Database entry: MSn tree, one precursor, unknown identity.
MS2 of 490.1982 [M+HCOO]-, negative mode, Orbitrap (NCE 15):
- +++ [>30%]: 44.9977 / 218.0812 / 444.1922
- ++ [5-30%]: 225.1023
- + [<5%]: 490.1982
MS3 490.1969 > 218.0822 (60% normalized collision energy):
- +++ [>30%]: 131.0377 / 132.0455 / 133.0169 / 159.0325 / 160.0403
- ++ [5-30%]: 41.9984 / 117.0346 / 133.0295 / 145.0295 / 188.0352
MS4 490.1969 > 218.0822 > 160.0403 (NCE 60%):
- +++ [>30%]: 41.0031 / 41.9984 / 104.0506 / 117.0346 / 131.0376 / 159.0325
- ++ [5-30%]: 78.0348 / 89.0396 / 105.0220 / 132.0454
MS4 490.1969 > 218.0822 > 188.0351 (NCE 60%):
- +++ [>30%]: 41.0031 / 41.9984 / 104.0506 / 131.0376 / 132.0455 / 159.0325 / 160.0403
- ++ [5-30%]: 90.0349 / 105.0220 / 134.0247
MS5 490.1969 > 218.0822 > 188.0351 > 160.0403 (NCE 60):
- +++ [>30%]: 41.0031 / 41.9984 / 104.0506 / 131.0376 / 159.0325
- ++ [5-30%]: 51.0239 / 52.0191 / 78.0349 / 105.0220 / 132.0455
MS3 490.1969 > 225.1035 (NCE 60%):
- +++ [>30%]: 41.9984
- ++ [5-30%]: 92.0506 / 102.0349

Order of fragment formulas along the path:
C27H28N3O6- -(C15H16N2O3)-> C12H12NO3- -(C3H6O)-> C9H6NO2-
C27H28N3O6- -(C15H16N2O3)-> C12H12NO3- -(C2H6)-> C10H6NO3- -(CO)-> C9H6NO2-
C27H28N3O6- -(C13H15NO5)-> C14H13N2O-
1. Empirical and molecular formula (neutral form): C26H27N3O4
2. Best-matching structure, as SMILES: COc1ccc(N2CC(NC(=O)NC(c3ccccc3)c3ccccc3)CC2=O)cc1OC
